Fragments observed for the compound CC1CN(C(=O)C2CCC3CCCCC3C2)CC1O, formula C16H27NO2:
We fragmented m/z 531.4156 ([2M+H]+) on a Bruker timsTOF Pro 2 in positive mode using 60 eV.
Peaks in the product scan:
81.0700=0.409 "C6H9+"
84.0804=0.125 "C5H10N+"
95.0858=0.131 "C7H11+"
102.0906=0.084 "C5H12NO+"
266.2127=1.000 "C16H28NO2+"
Ion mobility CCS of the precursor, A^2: 236.4
